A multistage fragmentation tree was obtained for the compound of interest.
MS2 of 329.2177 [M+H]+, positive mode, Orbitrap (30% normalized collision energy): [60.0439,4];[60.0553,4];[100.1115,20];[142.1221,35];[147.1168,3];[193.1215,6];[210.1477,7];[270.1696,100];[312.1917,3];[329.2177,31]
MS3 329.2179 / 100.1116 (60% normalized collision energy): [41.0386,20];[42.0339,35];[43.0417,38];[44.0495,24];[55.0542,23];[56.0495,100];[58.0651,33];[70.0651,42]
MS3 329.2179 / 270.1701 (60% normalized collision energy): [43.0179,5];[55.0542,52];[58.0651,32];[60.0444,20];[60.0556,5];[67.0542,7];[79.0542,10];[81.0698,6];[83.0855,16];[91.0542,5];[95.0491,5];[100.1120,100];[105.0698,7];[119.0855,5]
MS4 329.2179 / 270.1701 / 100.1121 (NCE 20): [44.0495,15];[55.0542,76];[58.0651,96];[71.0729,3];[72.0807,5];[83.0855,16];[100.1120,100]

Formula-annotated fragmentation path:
C15H29N4O4+, minus C9H15N3O4 gives C6H14N+
C15H29N4O4+, minus CH5N3 gives C14H24NO4+, minus C8H10O4 gives C6H14N+
Give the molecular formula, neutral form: C15H28N4O4
Tentative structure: NC(N)=NC1CC(C(=O)O)C(O)C1C(NC(C)=O)C(CC)CC
Putative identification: Peramivir
